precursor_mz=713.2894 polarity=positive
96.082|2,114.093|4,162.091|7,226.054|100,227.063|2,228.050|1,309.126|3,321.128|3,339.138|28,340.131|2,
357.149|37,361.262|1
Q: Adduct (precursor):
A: [2M+H]+
Q: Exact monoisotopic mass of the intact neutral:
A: 356.1406
Q: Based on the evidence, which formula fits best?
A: C16H24N2O5S
Q: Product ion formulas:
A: 226.054 C10H12NO3S+; 162.091 C10H12NO+; 114.093 C6H12NO+
Q: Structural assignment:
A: CC(C)NS(=O)(=O)c1ccc(C(=O)N2CCC(CO)C(O)C2)cc1
Q: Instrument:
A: Bruker timsTOF Pro 2
Q: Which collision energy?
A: 60 eV
Q: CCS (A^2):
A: 256.2
